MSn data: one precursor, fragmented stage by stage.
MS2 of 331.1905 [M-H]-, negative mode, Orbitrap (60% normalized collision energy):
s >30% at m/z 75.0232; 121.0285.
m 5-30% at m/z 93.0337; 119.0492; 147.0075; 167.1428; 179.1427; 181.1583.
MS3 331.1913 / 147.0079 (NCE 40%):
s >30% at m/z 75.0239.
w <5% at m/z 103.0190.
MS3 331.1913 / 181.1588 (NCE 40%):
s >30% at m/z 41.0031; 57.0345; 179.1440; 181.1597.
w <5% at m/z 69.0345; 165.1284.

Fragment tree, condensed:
C20H27O4-, minus C12H24O gives C8H3O3-
C20H27O4-, minus C8H6O3 gives C12H21O-
Molecular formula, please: C20H28O4. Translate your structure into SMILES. CCCCC1CCC(C(C)OC(=O)c2ccccc2C(=O)O)CC1.
